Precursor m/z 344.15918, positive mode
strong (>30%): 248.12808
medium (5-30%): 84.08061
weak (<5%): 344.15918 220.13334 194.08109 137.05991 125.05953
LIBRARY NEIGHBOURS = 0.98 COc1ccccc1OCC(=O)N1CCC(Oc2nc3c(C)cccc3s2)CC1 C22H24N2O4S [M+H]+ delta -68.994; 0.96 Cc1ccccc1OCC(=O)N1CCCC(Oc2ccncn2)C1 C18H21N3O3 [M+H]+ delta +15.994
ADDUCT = [M+H]+
CANDIDATE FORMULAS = C13H21F4N3O3 (0.0 ppm), C16H23F2N3OS (-3.2 ppm), C16H20F3N3O2 (+3.3 ppm), C18H21N3O4 (-3.8 ppm), C15H31Cl2NOS (+4.6 ppm); 25 CHNOPSFCl formulas within 5 ppm
FORMULA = C18H21N3O4
FRAGMENTS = 248.12808 C14H18NO3+; 220.13334 C13H18NO2+; 84.08061 C5H10N+
DIAGNOSTIC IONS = 84.08061 = tetrahydropyridinium (piperidine type)
SMILES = c1(OC2CCCN(C(=O)COc3ccccc3OC)C2)ncccn1
INSTRUMENT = Orbitrap ID-X
COLLISION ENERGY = 15% (normalized)
